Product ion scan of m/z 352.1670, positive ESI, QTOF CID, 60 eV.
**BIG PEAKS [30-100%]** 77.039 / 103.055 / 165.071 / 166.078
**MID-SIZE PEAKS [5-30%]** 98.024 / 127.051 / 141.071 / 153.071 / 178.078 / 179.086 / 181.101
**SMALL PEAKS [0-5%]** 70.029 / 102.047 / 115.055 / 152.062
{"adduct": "[M+H]+", "formula": "C20H21N3O3", "smiles": "O=C(CN1C(=O)CCNC1=O)NC(Cc1ccccc1)c1ccccc1"}
